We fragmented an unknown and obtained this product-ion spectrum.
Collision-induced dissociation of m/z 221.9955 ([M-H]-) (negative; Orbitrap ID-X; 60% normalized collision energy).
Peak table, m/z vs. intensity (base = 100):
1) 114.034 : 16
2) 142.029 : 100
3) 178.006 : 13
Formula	C10H6ClNO3
Groups	carboxylic acid; benzene ring; pyridine; aryl chloride
Smiles	O=C(O)c1cc(=O)c2ccc(Cl)cc2[nH]1
Name	7-Chlorokynurenic acid
